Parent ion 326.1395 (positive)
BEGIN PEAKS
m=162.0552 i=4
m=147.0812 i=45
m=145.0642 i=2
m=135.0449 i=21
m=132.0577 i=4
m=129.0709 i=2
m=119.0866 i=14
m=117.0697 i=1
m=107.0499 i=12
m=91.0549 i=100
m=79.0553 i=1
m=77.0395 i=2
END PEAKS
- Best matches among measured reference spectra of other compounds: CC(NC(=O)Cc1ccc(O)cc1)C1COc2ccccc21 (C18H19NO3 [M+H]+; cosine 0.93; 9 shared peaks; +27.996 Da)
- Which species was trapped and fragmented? [M+H]+
- Molecular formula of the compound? C19H19NO4
- Give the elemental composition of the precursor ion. C19H20NO4+
- Substructure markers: 91.0549 = benzyl/tropylium; 77.0395 = phenyl
- Predicted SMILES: CC(NC(=O)Cc1cccc(C(=O)O)c1)C1COc2ccccc21
- Instrument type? Bruker timsTOF Pro 2
- CE: 40 eV
- Collision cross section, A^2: 174.0
